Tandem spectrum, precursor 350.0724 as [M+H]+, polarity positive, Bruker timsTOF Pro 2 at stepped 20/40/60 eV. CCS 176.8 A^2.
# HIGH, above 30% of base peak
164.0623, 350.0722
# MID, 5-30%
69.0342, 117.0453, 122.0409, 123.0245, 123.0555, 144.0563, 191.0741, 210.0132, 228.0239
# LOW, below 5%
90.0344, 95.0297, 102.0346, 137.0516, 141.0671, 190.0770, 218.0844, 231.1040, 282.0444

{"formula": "C14H12FN5O3S", "smiles": "O=S(=O)(Cc1noc(C2CC2)n1)c1nnc(-c2ccccc2F)[nH]1"}
